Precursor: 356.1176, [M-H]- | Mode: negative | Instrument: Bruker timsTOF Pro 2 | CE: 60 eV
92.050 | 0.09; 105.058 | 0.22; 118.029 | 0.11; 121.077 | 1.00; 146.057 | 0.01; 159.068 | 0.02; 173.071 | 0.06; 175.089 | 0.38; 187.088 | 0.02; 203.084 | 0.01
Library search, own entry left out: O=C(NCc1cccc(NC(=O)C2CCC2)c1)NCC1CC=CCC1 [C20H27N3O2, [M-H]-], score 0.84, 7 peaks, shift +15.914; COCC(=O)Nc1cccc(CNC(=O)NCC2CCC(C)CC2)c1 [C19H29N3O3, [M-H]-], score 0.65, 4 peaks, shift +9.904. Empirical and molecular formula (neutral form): C19H20ClN3O2. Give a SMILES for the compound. NCc1cccc(NC(=O)C2CC(=O)N(Cc3ccccc3Cl)C2)c1.
